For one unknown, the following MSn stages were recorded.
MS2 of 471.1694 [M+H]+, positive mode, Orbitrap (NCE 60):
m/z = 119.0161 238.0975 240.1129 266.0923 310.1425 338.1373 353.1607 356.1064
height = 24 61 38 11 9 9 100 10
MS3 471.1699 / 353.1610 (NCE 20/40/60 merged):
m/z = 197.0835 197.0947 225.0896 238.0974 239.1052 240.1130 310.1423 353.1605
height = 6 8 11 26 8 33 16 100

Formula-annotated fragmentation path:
C23H27N4O5S+, minus C4H6O2S gives C19H21N4O3+
Formula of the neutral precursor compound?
C23H26N4O5S
Inferred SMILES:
COc1ccc(-c2cc(C(=O)N3CCOCC3)c3c(C)nn(C4CCS(=O)(=O)C4)c3n2)cc1
